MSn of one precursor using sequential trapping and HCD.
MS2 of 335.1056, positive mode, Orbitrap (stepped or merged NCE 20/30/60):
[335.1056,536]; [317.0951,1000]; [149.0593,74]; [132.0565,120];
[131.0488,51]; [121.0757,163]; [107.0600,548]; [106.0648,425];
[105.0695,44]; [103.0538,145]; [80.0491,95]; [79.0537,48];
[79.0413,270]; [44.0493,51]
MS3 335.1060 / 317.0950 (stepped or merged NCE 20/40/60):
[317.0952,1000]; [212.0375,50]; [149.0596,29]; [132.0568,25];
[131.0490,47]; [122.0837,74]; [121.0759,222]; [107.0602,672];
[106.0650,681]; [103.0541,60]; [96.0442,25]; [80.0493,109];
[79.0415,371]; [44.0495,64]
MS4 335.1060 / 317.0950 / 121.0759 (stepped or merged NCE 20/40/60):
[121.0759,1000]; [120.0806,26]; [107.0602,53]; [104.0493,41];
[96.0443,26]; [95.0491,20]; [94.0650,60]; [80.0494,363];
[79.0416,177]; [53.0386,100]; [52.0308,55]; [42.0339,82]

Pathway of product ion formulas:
C16H19N2O4S+, minus H2O gives C16H17N2O3S+, minus C9H8O3S gives C7H9N2+
adduct: [M+H]+
formula: C16H18N2O4S
smiles: CCc1ccc(S(=O)(=O)NC(C)c2cccnc2)cc1C(=O)O
